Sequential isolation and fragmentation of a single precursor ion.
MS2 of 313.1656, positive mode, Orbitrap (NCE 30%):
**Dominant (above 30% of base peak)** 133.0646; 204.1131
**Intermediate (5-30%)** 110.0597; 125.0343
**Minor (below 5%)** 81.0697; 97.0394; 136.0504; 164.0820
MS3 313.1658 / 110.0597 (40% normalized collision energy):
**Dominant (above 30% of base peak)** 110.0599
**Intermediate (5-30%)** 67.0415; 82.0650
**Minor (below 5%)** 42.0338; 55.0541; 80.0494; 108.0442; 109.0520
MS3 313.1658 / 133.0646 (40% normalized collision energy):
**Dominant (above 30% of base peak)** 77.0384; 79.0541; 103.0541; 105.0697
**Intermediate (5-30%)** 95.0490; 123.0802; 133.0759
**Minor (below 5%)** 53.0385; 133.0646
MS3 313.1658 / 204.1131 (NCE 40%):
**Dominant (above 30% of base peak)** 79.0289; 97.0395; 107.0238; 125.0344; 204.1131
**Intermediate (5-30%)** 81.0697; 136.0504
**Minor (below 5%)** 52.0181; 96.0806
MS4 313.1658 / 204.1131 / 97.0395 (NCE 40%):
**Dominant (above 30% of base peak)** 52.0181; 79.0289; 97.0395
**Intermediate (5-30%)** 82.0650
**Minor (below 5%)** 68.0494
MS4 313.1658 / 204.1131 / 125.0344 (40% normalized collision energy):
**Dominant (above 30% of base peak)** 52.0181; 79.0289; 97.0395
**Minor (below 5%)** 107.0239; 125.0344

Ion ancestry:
C17H21N4O2+, minus C11H13N3O gives C6H8NO+
C17H21N4O2+, minus C8H12N4O gives C9H9O+
C17H21N4O2+, minus C6H7NO gives C11H14N3O+
ADDUCT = [M+H]+
FORMULA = C17H20N4O2
SMILES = Cc1cnccc1OCC1CCN(C(=O)c2cnccn2)CC1
